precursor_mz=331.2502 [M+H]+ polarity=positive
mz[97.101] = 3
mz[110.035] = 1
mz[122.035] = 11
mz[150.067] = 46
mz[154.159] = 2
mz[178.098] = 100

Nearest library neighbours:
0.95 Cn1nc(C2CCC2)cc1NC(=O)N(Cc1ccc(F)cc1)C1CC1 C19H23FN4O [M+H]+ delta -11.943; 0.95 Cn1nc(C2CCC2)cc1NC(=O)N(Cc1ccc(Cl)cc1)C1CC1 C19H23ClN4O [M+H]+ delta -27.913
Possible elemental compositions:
C17H35N2O2P (-2.1 ppm), C19H30N4O (+2.9 ppm), C14H30F4N4 (+6.9 ppm), C18H34O5 (+7.0 ppm), C16H34N4OS (-7.3 ppm); 10 CHNOPSFCl formulas within 10 ppm
Elemental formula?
C19H30N4O
Annotated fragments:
178.098 C9H12N3O+; 150.067 C7H8N3O+
Groups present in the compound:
urea; pyrazole
Suggested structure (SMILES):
CCn1nc(NC(=O)N(CC2CCCCC2)C2CC2)cc1C1CC1
Instrument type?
Bruker timsTOF Pro 2
Collision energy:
40 eV
CCS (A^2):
191.7
